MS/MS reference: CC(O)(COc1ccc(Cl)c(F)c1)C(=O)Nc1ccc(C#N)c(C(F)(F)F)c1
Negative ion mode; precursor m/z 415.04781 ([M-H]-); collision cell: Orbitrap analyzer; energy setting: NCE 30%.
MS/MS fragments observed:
mz,intensity
144.98563,100
269.05304,13
185.03242,10
241.05859,9
